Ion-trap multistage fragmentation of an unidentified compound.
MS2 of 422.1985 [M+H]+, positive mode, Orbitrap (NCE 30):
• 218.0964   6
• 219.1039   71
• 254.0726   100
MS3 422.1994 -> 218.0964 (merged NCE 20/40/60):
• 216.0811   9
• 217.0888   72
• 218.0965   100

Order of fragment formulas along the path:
C25H29ClN3O+ -(C9H17ClN2O)-> C16H12N+
FORMULA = C25H28ClN3O
SMILES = O=C(NC1CC1)C1CCN(Cc2cc3ccccc3n2Cc2cccc(Cl)c2)CC1
NAME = 1-({1-[(3-CHLOROPHENYL)METHYL]-1H-INDOL-2-YL}METHYL)-N-CYCLOPROPYLPIPERIDINE-4-CARBOXAMIDE
